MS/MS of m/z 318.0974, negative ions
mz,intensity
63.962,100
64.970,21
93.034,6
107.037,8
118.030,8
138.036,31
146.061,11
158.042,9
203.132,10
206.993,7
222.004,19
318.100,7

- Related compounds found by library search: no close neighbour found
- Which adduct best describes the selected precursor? [M-H]-
- Formula: C14H19F2NO3S
- Which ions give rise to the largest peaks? 222.004 C7H6F2NO3S-; 206.993 C7H5F2O3S-; 93.034 C6H5O-; 64.970 HO2S-; 63.962 O2S-
- Which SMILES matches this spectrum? O=S(=O)(NC1CCCCCC1)c1ccc(OC(F)F)cc1
- What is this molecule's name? N-cycloheptyl-4-(difluoromethoxy)benzenesulfonamide
- Instrument: Orbitrap ID-X
- Collision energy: NCE 60%
